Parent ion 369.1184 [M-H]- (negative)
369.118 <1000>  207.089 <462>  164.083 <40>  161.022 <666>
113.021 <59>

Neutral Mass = 370.1253
Candidate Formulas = C16H17F3N4O3 (+1.1 ppm), C9H22F4N6OS2 (+6.5 ppm), C16H22F4O3S (+8.4 ppm), C20H28Cl2S (-8.6 ppm); 113 CHNOPSFCl formulas within 10 ppm
Formula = C16H17F3N4O3
Smiles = COCc1nc2n(n1)CC(NC(=O)c1cc(OC(F)F)ccc1F)CC2
Name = 5-(difluoromethoxy)-2-fluoro-N-[2-(methoxymethyl)-5H,6H,7H,8H-[1,2,4]triazolo[1,5-a]pyridin-6-yl]benzamide
Instrument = Bruker timsTOF Pro 2
Collision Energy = 20 eV
Ccs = 188.9
